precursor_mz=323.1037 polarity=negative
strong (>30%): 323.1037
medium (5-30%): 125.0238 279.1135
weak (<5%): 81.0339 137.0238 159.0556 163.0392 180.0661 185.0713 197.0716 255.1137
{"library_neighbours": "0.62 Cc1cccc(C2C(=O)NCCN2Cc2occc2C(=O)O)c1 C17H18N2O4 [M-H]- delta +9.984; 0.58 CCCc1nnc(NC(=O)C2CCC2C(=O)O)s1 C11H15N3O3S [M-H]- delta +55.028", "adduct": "[M-H]-", "formula": "C18H16N2O4", "fragments": "279.1135 C17H15N2O2-, 125.0238 C6H5O3-", "smiles": "Cc1cc(OC2CN(C(=O)c3ccc4[nH]ccc4c3)C2)cc(=O)o1", "instrument": "Orbitrap ID-X", "collision_energy": "20% (normalized)"}
